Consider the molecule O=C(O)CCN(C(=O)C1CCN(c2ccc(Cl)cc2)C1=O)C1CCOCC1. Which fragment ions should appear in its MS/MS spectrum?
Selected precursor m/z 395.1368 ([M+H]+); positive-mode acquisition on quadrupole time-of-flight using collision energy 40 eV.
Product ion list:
293.070	3
251.060	21
239.058	13
222.033	100
221.048	34
194.038	29
102.056	3
85.066	4
CCS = 195.4
